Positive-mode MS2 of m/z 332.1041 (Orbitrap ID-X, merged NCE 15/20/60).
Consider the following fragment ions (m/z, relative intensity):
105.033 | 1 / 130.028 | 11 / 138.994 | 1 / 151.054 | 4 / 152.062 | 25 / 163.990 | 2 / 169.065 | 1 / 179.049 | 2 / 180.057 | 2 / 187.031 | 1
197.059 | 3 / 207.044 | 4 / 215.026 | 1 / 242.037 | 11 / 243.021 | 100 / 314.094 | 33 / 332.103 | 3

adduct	[M+H]+
candidate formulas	C16H20ClF2NS (-1.5 ppm), C18H18ClNO3 (-2.1 ppm), C9H11F6N7 (-3.6 ppm), C11H18ClN7OS (-4.2 ppm), C11H24Cl2N3O2P (-4.5 ppm); 36 CHNOPSFCl formulas within 5 ppm
formula	C18H18ClNO3
fragments	314.094 C18H17ClNO2+, 243.021 C14H8ClO2+, 242.037 C14H9ClNO+, 207.044 C14H7O2+, 152.062 C12H8+, 151.054 C12H7+, 130.028 C8H4NO+
smiles	CCC(CO)NC(=O)c1ccccc1C(=O)c1ccc(Cl)cc1
